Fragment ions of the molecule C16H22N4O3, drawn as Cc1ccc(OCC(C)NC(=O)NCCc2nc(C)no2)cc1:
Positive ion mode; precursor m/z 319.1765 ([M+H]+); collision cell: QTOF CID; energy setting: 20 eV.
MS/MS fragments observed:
Product m/z;Rel. Int.;annotation
319.177;6;C16H23N4O3+
192.103;5;C11H14NO2+
166.123;41;C10H16NO+
154.062;10;C6H8N3O2+
149.097;7;C10H13O+
128.083;100;C5H10N3O+
99.056;40;C4H7N2O+
CCS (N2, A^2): 175.5
